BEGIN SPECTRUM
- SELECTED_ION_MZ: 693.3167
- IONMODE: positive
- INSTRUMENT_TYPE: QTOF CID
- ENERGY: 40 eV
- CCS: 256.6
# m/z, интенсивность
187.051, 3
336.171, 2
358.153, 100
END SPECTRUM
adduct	[2M+Na]+
formula	C20H21N3O2
precursor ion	C40H42N6NaO4+
smiles	CC(C)N(Cc1ccccc1)C(=O)Cn1ncc2ccccc2c1=O
